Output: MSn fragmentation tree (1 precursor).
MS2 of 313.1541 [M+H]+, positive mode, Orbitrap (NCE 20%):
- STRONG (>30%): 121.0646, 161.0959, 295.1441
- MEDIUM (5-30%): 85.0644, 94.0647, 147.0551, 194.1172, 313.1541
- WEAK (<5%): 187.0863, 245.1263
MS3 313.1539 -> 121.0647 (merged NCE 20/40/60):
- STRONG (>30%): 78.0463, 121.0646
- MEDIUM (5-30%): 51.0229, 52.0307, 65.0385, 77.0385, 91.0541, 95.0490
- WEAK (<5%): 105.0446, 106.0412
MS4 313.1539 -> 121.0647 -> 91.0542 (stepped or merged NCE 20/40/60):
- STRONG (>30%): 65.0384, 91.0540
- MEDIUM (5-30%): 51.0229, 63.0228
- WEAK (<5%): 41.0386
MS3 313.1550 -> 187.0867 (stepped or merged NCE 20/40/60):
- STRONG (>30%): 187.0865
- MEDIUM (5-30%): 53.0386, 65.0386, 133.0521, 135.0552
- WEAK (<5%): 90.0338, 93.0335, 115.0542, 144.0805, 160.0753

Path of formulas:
C18H21N2O3+ -(C10H12N2O2)-> C8H9O+ -(CH2O)-> C7H7+
C18H21N2O3+ -(C7H10O2)-> C11H11N2O+
FORMULA: C18H20N2O3
SMILES: COc1ccc(CC(C)(O)CNc2nc3ccccc3o2)cc1
